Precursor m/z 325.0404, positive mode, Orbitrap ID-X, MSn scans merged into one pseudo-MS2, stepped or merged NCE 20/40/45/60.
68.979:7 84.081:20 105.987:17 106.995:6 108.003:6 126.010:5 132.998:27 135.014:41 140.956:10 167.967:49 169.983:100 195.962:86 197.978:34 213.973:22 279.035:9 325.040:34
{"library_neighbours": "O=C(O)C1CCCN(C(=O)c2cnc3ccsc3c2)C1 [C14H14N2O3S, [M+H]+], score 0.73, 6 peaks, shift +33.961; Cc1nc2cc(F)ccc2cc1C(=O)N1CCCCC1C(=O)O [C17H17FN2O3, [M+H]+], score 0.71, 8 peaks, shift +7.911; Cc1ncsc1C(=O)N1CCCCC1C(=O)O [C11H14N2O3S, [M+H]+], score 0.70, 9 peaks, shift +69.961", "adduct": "[M+H]+", "candidate_formulas": "C11H17Cl2F3OS (+0.6 ppm), C14H13ClN2O3S (-1.3 ppm), C9H14Cl2N6OS (+1.4 ppm), C7H12F4N4O2S2 (-2.0 ppm), C9H7F3N4O6 (+4.2 ppm); 57 CHNOPSFCl formulas within 5 ppm", "formula": "C14H13ClN2O3S", "diagnostic_ions": "84.081 = tetrahydropyridinium (piperidine type)", "rdbe": "9", "smiles": "O=C(O)C1CCCCN1C(=O)c1sc2ncccc2c1Cl"}
